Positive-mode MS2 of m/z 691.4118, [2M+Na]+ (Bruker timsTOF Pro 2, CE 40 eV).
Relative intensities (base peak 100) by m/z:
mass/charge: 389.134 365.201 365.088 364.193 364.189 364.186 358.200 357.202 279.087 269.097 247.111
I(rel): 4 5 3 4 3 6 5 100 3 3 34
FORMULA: C16H26N6O2
SMILES: Cc1noc(CC2(O)CCCN(Cc3nnc(C(C)C)n3C)C2)n1
